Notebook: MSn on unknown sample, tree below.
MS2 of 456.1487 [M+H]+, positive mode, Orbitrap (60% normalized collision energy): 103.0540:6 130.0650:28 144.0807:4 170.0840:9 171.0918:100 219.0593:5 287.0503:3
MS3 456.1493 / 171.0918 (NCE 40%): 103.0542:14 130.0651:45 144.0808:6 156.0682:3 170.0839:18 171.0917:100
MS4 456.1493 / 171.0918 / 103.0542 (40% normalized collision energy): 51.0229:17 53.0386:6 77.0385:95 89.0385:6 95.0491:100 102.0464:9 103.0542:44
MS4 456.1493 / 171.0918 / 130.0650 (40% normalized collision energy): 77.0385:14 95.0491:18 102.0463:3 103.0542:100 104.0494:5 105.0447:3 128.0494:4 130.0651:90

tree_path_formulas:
C25H22N5O2S+, minus C14H11N3O2S gives C11H11N2+, minus C2H3N gives C9H8N+
1. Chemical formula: C25H21N5O2S
2. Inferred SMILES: O=C(NC(c1ccccc1)c1nccn1C)c1cnc2sc(Cc3ccccc3)cn2c1=O
